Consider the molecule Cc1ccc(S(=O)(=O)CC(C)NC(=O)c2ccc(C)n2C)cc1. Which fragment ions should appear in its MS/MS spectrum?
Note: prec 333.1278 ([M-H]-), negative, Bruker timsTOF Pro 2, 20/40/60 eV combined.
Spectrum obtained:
strong (>30%): 155.0173 [C7H7O2S-] 169.0327 [C8H9O2S-]
medium (5-30%): 91.0545 [C7H7-]
weak (<5%): 78.9852 [CH3O2S-] 197.0233 289.0636
Collision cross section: 173.2
